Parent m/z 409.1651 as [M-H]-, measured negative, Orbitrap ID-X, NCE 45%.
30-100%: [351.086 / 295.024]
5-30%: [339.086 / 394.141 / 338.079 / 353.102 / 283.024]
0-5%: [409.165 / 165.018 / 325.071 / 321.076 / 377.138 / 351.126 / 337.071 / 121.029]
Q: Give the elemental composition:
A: C24H26O6
Q: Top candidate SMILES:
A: COc1c(O)cc2oc3cc(O)c4c(c3c(=O)c2c1CC=C(C)C)OC(C)(C)CC4
Q: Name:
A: 1-Isomangostin
